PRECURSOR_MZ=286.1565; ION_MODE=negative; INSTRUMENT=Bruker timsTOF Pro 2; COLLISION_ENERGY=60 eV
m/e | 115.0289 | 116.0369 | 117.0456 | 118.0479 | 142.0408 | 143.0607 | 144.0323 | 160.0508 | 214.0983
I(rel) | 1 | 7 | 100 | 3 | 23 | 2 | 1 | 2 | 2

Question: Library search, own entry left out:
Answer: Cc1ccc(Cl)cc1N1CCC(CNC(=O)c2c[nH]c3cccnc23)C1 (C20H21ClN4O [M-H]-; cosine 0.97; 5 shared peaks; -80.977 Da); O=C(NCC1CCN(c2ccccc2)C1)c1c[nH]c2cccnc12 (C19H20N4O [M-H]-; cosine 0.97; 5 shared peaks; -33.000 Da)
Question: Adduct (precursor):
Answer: [M-H]-
Question: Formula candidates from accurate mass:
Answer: C9H21N9S (-1.0 ppm), C16H21N3O2 (+1.4 ppm), C13H25ClF3N (+3.5 ppm), C14H26NO3P (-4.4 ppm), C9H18FN9O (+6.8 ppm); 14 CHNOPSFCl formulas within 10 ppm
Question: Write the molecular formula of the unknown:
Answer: C16H21N3O2
Question: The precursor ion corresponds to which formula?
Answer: C16H20N3O2-
Question: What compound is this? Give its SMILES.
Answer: CC1(C)CC(NC(=O)c2c[nH]c3cccnc23)C(C)(C)O1
